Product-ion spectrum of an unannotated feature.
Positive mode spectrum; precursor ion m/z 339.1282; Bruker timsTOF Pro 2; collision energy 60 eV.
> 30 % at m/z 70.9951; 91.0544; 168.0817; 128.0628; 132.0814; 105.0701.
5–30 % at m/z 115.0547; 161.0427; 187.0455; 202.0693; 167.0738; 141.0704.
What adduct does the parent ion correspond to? [M+H]+
Identify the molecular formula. C18H18N4OS
Top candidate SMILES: Cc1cnc(C(=O)NCc2csc(CCc3ccccc3)n2)cn1
